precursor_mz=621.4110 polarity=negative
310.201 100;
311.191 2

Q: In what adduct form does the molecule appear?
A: [2M-H]-
Q: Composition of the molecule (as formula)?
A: C17H29NO4
Q: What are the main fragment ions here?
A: 310.201 C17H28NO4-
Q: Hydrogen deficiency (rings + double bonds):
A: 4
Q: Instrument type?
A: Bruker timsTOF Pro 2
Q: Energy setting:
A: 20 eV
Q: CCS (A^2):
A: 258.0
